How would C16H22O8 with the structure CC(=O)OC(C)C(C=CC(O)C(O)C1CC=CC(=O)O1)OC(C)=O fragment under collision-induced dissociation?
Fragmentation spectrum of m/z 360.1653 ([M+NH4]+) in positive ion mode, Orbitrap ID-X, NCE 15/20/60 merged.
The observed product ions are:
283.1179:999[C14H19O6+] 205.0862:718[C12H13O3+] 95.0491:681[C6H7O+] 67.0540:354[C5H7+] 223.0969:334[C12H15O4+] 97.0648:263[C6H9O+] 109.0647:164[C7H9O+] 117.0698:104 43.0178:98[C2H3O+] 79.0540:97[C6H7+] 163.0755:85[C10H11O2+] 81.0333:84[C5H5O+] 91.0540:83[C7H7+] 241.1074:78[C12H17O5+] 97.0283:77[C5H5O2+] 145.0649:76
